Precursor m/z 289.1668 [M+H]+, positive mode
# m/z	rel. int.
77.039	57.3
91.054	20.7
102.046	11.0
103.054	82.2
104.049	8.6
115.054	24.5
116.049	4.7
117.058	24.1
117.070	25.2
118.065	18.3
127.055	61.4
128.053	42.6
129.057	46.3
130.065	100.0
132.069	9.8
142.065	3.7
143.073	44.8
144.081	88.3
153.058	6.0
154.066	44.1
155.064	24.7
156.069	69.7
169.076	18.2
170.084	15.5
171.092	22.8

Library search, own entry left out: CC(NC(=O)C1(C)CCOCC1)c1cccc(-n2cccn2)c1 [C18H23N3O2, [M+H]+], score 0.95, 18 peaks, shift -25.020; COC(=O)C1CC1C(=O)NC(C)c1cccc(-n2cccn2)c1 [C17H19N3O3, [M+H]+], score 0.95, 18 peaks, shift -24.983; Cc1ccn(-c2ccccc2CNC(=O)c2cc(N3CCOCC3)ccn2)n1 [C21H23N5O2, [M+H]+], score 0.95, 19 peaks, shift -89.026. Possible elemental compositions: C12H21FN4O3 (-0.9 ppm), C13H25N2O3P (-2.6 ppm), C15H20N4O2 (+3.1 ppm); 16 CHNOPSFCl formulas within 10 ppm. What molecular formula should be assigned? C15H20N4O2. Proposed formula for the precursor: C15H21N4O2+. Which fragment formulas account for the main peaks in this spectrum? 171.092 C11H11N2+, 156.069 C10H8N2+, 154.066 C11H8N+, 117.058 C8H7N+, 77.039 C6H5+. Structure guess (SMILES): Cc1ccn(-c2ccccc2CNC(=O)NCC(C)O)n1. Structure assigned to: 3-[(2R)-2-hydroxypropyl]-1-{[2-(3-methyl-1H-pyrazol-1-yl)phenyl]methyl}urea. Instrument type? Bruker timsTOF Pro 2. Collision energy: 60 eV. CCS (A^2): 166.9.
